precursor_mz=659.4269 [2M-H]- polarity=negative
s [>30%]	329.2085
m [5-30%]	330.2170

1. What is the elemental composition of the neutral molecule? C17H26N6O
2. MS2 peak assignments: 329.2085 C17H25N6O-
3. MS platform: Bruker timsTOF Pro 2
4. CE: 40 eV
5. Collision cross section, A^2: 276.4
